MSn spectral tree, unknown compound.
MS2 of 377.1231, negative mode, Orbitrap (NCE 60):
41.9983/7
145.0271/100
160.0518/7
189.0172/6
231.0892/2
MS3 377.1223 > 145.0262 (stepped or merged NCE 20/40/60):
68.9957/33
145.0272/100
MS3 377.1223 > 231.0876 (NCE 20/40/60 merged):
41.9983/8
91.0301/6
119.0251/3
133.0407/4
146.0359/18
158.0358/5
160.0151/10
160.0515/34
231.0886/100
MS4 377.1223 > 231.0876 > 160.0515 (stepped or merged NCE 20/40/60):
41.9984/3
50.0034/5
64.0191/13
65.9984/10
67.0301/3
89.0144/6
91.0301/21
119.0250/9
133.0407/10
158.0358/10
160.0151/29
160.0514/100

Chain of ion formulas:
C18H16F3N4O2- -(C11H12N4O2)-> C7H4F3-
C18H16F3N4O2- -(C7H5F3)-> C11H11N4O2- -(C3H5NO)-> C8H6N3O-
Which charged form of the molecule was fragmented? [M-H]-. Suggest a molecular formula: C18H17F3N4O2. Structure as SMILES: CCN1CCN(c2ccc(NC(=O)c3ccc(C(F)(F)F)cc3)cn2)C1=O.
